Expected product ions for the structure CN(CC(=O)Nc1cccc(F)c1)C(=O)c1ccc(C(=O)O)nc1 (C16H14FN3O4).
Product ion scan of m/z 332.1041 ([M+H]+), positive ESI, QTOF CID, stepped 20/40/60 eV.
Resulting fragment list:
strong (>30%): 215.0623
medium (5-30%): 124.0571 [C7H7FN+] 133.0458 150.0194 160.0568 187.0677 193.0613 [C9H9N2O3+] 221.0564 [C10H9N2O4+] 258.1038 [C14H13FN3O+] 314.0941 [C16H13FN3O3+] 332.1046 [C16H15FN3O4+]
Collision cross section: 183.9
